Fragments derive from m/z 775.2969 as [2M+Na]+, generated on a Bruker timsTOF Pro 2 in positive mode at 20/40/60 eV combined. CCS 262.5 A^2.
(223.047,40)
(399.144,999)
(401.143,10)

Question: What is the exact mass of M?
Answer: 376.1535
Question: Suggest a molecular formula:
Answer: C21H20N4O3
Question: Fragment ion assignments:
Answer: 399.144 C21H20N4NaO3+
